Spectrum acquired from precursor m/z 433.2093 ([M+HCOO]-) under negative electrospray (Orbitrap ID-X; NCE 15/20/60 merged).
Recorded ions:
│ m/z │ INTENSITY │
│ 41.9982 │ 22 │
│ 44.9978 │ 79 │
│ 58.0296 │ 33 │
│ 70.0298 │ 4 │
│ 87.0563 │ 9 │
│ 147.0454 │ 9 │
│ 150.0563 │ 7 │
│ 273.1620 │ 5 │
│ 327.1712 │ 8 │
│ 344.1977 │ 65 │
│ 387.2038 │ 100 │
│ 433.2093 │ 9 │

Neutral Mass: 388.2111
Precursor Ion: C21H29N4O6-
Fragments: 387.2038 C20H27N4O4-; 344.1977 C19H26N3O3-; 327.1712 C19H23N2O3-; 150.0563 C8H8NO2-; 147.0454 C9H7O2-; 87.0563 C3H7N2O-; 58.0296 C2H4NO-; 41.9982 CNO-
Neutral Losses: CH2O2 (formic acid from the adduct) to 387.2038
Diagnostic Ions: 41.9982 = cyanate
Formula: C20H28N4O4
Rdbe: 9
Groups: amide; methoxy; urea; benzene ring; pyrrolidine
Name: 3-(carbamoylamino)-N-[1-(2-methoxy-4-methylbenzoyl)-octahydrocyclopenta[b]pyrrol-3a-yl]propanamide
Smiles: COc1cc(C)ccc1C(=O)N1CCC2(NC(=O)CCNC(N)=O)CCCC12
